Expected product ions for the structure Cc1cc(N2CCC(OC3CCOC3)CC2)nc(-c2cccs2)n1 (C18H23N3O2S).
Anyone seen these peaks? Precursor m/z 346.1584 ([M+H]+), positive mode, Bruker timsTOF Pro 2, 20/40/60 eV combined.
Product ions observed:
<peaks>
MZ 346.159; I 1.00
MZ 276.117; I 0.08
MZ 258.106; I 0.20
MZ 230.075; I 0.10
MZ 206.057; I 0.03
MZ 204.060; I 0.42
MZ 177.048; I 0.02
MZ 175.033; I 0.10
MZ 134.007; I 0.02
MZ 110.007; I 0.04
</peaks>
CCS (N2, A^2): 186.8
